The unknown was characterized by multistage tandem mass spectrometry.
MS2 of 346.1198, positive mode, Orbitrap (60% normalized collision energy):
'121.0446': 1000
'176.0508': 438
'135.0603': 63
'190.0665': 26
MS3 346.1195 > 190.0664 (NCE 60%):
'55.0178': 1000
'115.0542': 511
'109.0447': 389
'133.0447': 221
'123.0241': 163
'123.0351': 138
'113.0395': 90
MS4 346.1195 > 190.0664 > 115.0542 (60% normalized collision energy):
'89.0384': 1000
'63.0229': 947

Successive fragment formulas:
C17H17FN3O4+ -(C6H8N2O3)-> C11H9FNO+
PRECURSOR_TYPE: [M+H]+. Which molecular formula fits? C17H16FN3O4. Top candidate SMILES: O=C1CCC(NC(=O)CCc2ncc(-c3ccc(F)cc3)o2)C(=O)N1.
